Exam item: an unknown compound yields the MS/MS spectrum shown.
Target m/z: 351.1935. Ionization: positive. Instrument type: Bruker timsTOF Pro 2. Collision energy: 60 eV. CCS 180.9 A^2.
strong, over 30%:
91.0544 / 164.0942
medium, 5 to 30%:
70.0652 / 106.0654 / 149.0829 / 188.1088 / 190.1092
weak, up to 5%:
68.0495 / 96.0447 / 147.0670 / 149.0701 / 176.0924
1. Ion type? [M+H]+
2. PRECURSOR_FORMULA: C19H23N6O+
3. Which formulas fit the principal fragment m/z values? 190.1092 C9H12N5+; 188.1088 C12H14NO+; 164.0942 C7H10N5+; 149.0829 C7H9N4+; 147.0670 C7H7N4+; 106.0654 C7H8N+; 91.0544 C7H7+; 70.0652 C4H8N+
4. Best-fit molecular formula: C19H22N6O
5. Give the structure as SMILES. c1cccc(CC(=O)N2CCC(Nc3ccc4nnc(CC)n4n3)C2)c1
